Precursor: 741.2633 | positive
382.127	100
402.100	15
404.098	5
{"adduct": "[2M+Na]+", "formula": "C19H21NO6", "instrument": "Bruker timsTOF Pro 2", "collision_energy": "40 eV", "ccs": "247.2"}
